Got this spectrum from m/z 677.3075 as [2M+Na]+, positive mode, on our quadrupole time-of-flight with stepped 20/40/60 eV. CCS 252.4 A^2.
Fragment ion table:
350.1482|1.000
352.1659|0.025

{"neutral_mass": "327.1583", "formula": "C18H21N3O3"}
